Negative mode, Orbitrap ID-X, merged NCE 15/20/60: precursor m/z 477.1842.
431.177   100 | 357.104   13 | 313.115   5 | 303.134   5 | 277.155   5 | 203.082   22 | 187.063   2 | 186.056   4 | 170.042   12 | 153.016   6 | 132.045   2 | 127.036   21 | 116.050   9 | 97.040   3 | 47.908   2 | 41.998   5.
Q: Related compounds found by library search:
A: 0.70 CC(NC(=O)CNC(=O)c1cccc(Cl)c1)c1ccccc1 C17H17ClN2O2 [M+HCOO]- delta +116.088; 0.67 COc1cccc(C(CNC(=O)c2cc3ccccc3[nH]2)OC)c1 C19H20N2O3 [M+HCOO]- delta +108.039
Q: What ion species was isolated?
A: [M+HCOO]-
Q: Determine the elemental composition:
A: C23H26F2N2O4
Q: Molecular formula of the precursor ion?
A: C24H27F2N2O6-
Q: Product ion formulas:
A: 431.177 C23H25F2N2O4-; 303.134 C16H19N2O4-; 277.155 C15H21N2O3-; 203.082 C11H11N2O2-; 170.042 C8H6F2NO-; 153.016 C8H3F2O-; 116.050 C8H6N-; 41.998 CNO-
Q: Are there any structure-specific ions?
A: 41.998 = cyanate
Q: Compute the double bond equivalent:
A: 11
Q: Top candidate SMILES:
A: CC(NC(=O)Cc1cc(F)cc(F)c1)C(=O)NC(C(=O)OC(C)(C)C)c1ccccc1
Q: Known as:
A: dapt
